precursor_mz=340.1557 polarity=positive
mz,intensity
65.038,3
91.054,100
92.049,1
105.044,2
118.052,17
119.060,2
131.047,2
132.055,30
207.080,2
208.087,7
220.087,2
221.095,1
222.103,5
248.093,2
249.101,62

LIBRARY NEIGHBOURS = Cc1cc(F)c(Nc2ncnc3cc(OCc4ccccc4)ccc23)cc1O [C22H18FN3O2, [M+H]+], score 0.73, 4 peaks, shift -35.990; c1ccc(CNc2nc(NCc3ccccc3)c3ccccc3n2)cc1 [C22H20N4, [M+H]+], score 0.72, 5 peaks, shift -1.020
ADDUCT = [M+H]+
FORMULA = C21H17N5
FRAGMENTS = 249.101 C14H11N5+, 91.054 C7H7+
NAME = 9-benzyl-N-phenyl-9H-[1,2,4]triazolo[4,3-a]benzimidazol-3-amine
SMILES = c1ccc(Cn2c3ccccc3n3c(Nc4ccccc4)nnc23)cc1
INSTRUMENT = Orbitrap ID-X
COLLISION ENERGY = NCE 60%
